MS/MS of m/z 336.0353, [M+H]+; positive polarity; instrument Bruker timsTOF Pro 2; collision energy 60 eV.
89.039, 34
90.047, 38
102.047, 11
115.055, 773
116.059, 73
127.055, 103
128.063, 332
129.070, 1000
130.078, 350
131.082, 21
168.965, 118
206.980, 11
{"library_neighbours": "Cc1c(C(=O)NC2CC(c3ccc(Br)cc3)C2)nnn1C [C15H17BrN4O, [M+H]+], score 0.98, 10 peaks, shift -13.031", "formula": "C14H14BrN3O2", "groups": "amide, benzene ring, aryl bromide", "smiles": "Cc1nc(C(=O)N2CC(Cc3ccc(Br)cc3)C2)no1"}
